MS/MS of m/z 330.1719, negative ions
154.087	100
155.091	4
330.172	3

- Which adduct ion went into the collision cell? [M-H]-
- Suggest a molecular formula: C19H25NO4
- formula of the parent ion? C19H24NO4-
- Peak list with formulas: 154.087 C8H12NO2-
- Proposed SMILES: O1CCC2(C(=O)NCC(CC)(C(=O)O)c3ccccc3)CCCC12
- Compound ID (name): rac-2-({[(3aR,6aS)-hexahydro-2H-cyclopenta[b]furan-3a-yl]formamido}methyl)-2-phenylbutanoic acid
- Instrument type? Bruker timsTOF Pro 2
- Collision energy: 20 eV
- Collision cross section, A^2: 178.6
